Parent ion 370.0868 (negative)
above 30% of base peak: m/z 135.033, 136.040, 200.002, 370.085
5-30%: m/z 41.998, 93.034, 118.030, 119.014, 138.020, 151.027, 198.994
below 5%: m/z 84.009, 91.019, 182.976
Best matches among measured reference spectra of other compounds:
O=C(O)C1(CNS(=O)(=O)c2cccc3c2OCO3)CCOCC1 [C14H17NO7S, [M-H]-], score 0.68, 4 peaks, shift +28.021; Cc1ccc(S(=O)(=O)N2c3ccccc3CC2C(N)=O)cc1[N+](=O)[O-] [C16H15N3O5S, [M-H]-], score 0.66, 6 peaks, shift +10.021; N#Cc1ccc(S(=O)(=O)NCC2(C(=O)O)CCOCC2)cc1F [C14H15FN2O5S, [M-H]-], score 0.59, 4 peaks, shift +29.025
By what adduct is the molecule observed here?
[M-H]-
Mass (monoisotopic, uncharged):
371.0940
Candidate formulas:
C18H17N3O4S (+0.3 ppm), C11H22F4NO4PS (-0.7 ppm), C10H21N5O6S2 (+2.0 ppm), C15H18FN3O5S (-2.8 ppm), C13H17F4N3O3S (+3.8 ppm); 66 CHNOPSFCl formulas within 5 ppm
What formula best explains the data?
C18H17N3O4S
Predicted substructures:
amide, phenol, aniline nitrogen, sulfonamide, benzene ring, indole
Putative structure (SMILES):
c1(C2CC2)cc2ccc(NS(=O)(=O)c3ccc(O)c(C(N)=O)c3)cc2[nH]1
What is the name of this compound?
CD73-IN-1
Instrument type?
Orbitrap ID-X
Collision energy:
NCE 20/30/60 merged
